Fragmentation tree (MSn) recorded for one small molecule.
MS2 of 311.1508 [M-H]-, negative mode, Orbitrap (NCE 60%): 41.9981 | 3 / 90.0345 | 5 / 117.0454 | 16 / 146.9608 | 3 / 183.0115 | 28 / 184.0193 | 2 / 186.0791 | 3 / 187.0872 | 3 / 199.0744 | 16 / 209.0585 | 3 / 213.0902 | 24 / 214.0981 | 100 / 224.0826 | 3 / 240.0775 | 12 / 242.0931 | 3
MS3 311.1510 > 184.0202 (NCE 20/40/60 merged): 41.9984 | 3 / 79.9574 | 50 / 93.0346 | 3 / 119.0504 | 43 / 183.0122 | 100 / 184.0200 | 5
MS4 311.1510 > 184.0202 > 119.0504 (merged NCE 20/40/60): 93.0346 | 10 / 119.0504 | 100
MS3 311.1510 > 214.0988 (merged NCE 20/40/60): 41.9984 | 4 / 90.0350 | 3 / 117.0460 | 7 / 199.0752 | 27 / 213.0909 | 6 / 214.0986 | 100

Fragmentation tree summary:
C17H19N4O2- -(C5H7NO)-> C12H12N3O-
Give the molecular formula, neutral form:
C17H20N4O2
Write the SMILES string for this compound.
CCc1cc(=O)nc(-c2cccc(NC(=O)C3CCCN3)c2)[nH]1
